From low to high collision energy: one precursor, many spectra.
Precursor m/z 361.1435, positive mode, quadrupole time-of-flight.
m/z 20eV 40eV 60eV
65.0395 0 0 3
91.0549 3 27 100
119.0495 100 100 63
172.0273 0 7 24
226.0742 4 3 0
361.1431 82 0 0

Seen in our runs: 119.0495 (C8H7O+) tops the low-energy scan, 91.0549 (C7H7+) tops the high-energy scan.
{"adduct": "[M+H]+", "formula": "C18H21ClN4O2", "smiles": "Cn1ncc(N2CCC(NC(=O)c3ccc(C)cc3)CC2)c(Cl)c1=O"}
